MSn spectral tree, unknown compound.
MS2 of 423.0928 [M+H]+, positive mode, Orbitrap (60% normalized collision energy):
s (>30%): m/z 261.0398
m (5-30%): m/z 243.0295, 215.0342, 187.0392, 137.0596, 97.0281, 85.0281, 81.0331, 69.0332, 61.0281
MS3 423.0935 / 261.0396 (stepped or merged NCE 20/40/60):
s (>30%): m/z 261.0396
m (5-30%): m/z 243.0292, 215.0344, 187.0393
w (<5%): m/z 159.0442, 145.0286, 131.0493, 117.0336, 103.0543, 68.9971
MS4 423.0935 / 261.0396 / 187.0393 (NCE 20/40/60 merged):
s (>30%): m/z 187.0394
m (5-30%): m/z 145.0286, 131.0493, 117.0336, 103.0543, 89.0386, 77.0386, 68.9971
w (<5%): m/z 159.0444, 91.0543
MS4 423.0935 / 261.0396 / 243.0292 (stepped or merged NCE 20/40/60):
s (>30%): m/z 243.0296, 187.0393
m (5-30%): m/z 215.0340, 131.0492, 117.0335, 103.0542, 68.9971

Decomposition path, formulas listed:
C19H19O11+, minus C6H10O5 gives C13H9O6+, minus H2O gives C13H7O5+
- What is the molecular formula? C19H18O11
- Class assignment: Organoheterocyclic compounds > Benzopyrans > 1-benzopyrans
- SMILES: O=c1c2c(O)cc(OC3OC(CO)C(O)C(O)C3O)cc2oc2c(O)ccc(O)c12
